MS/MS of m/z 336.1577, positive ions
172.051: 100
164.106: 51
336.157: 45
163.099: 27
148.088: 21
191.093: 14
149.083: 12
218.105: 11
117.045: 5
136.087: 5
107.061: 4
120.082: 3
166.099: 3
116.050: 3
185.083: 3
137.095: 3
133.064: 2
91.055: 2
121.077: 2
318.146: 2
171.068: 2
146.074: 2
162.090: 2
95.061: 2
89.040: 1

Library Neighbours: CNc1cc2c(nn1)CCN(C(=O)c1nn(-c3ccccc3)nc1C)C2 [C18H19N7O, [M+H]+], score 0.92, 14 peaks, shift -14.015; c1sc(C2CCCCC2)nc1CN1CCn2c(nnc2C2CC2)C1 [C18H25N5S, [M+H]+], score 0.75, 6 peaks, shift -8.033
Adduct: [M+H]+
Neutral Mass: 335.1495
Formula: C17H17N7O
Fragments: 191.093 C9H11N4O+, 172.051 C9H6N3O+, 163.099 C8H11N4+, 149.083 C7H9N4+, 148.088 C8H10N3+, 136.087 C7H10N3+, 117.045 C7H5N2+, 107.061 C6H7N2+
Smiles: CNc1cc2c(nn1)CCN(C(=O)c1cnn(-c3ccccc3)n1)C2
Name: N-methyl-6-(2-phenyl-2H-1,2,3-triazole-4-carbonyl)-5H,6H,7H,8H-pyrido[4,3-c]pyridazin-3-amine
Instrument: Bruker timsTOF Pro 2
Collision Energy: 40 eV
Ccs: 187.7
